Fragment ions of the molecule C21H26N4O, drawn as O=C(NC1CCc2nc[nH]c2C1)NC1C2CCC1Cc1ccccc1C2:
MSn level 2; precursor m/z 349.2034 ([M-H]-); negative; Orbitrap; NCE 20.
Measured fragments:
119.061:34[C7H7N2-] 136.088:5[C7H10N3-] 188.083:5[C10H10N3O-] 229.134:24[C14H17N2O-] 349.203:100[C21H25N4O-]
